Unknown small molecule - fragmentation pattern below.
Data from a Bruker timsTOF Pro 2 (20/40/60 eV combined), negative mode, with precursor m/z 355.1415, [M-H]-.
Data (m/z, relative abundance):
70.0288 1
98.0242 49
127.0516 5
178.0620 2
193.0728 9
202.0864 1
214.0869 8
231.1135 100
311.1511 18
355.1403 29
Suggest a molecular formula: C18H20N4O4. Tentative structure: CC(c1ccccc1)N1CC(C(=O)Nc2ccn(CC(=O)O)n2)CC1=O.
